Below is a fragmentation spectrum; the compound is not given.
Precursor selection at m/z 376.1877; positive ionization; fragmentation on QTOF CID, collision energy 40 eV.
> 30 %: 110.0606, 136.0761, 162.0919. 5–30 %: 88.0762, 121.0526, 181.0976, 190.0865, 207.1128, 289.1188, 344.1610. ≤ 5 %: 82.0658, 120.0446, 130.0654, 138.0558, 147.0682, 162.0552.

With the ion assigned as [M+H]+, the free molecule has mass 376.1877 - 1.0073 = 375.1804.
Taking C19H25N3O5 from the 67 candidates at 10 ppm (+2.7 ppm error, RDBE 9).
Main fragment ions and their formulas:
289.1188 C15H17N2O4+, loss of C4H9NO
190.0865 C11H12NO2+, loss of C8H14N2O3
181.0976 C9H13N2O2+, loss of C10H13NO3
162.0919 C10H12NO+, loss of C9H14N2O4
136.0761 C8H10NO+, loss of C11H16N2O4
110.0606 C6H8NO+, loss of C13H18N2O4
88.0762 C4H10NO+, loss of C15H16N2O4
Candidate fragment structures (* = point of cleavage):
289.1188 *C(=O)CC(*)C(=O)NC1CCN(c2ccccc2OC)C1=O
190.0865 *C1CCN(c2ccccc2OC)C1=O
136.0761 *CN(*)c1ccccc1OC
110.0606 *CCN1CC(*)CC1=O
Result: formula C19H25N3O5, SMILES C1CC(NC(=O)C2CC(=O)N(CCOC)C2)C(=O)N1c1ccccc1OC
